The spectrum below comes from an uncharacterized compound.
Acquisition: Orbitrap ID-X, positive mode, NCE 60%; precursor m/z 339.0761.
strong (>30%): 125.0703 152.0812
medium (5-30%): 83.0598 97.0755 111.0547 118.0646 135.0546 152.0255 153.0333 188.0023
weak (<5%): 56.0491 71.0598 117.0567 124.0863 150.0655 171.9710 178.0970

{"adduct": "[M+H]+", "neutral_mass": "338.0701", "precursor_ion": "C15H17Cl2N4O+", "formula": "C15H16Cl2N4O", "rdbe": "9", "smiles": "Cn1ccnc(N2CCN(c3cccc(Cl)c3Cl)CC2)c1=O", "name": "3-[4-(2,3-dichlorophenyl)piperazin-1-yl]-1-methyl-1,2-dihydropyrazin-2-one"}
